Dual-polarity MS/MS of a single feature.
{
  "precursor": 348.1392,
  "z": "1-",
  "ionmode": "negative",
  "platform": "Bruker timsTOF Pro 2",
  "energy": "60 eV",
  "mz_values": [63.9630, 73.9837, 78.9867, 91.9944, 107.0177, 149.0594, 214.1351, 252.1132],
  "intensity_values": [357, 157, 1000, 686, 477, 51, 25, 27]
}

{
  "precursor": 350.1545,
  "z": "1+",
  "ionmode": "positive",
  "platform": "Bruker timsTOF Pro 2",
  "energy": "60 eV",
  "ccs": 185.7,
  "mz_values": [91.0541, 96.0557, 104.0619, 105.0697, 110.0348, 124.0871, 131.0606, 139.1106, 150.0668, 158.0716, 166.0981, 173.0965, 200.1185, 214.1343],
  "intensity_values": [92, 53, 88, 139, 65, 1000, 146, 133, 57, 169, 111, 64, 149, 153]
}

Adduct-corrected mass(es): 349.1465 from 348.1392 as [M-H]-, 349.1472 from 350.1545 as [M+H]+.
{"formula": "C17H23N3O3S", "fragments": "from the [M-H]- precursor, 107.0177 C3H7O2S-, 78.9867 CH3O2S-, 63.9630 O2S-", "smiles": "CC(C(=O)Nc1cc(C(C)(C)C)nn1-c1ccccc1)S(C)(=O)=O"}
